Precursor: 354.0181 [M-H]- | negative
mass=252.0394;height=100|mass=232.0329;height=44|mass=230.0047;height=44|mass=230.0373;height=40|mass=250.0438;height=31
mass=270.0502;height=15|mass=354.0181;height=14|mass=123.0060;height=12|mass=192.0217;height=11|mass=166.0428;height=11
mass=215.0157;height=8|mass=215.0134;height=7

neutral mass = 355.0257
candidate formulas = C9H12ClF2N7S2 (+0.4 ppm), C13H13ClF3NO3S (-0.8 ppm), C7H13Cl2F2N5O5 (-2.3 ppm); 69 CHNOPSFCl formulas within 5 ppm
formula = C13H13ClF3NO3S
precursor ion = C13H12ClF3NO3S-
fragments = 270.0502 C13H11ClF2NO-; 252.0394 C13H9ClF2N-; 250.0438 C13H10ClFNO-; 230.0047 C9H9ClNO2S-; 123.0060 C4H2F3O-
groups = amide, sulfone, benzene ring, trifluoromethyl, aryl chloride
smiles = O=S1(=O)CC(N(C)C(=O)CCC(F)(F)F)c2cc(Cl)ccc21
instrument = Orbitrap ID-X
collision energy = NCE 20/30/60 merged
